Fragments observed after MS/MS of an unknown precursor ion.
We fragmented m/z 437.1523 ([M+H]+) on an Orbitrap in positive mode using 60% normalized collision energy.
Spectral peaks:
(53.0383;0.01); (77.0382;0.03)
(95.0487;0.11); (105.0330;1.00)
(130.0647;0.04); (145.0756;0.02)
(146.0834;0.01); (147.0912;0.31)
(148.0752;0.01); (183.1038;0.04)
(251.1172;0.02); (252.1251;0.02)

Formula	C24H24N2O4S
Smiles	O=C(c1ccccc1)N1CCCc2cc(NS(=O)(=O)CCOc3ccccc3)ccc21
